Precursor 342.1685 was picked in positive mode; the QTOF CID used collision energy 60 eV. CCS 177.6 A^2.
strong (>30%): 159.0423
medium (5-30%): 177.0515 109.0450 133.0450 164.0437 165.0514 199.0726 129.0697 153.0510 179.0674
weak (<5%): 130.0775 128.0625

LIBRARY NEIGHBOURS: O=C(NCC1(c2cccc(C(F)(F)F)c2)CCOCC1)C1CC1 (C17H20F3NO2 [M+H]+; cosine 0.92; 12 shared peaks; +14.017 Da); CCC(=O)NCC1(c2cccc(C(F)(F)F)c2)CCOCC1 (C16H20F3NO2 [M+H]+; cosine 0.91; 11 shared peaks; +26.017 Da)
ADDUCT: [M+H]+
NEUTRAL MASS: 341.1603
CANDIDATE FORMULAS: C15H23F4NO3 (-0.5 ppm), C14H28ClNO6 (+2.1 ppm), C18H22F3NO2 (+2.8 ppm), C21H21F2NO (+6.2 ppm), C16H21F6N (+10.0 ppm); 44 CHNOPSFCl formulas within 10 ppm
FORMULA: C18H22F3NO2
FRAGMENTS: 177.0515 C11H7F2+, 159.0423 C8H6F3+, 109.0450 C7H6F+
SMILES: O=C(NCC1(c2cccc(C(F)(F)F)c2)CCOCC1)C1CCC1
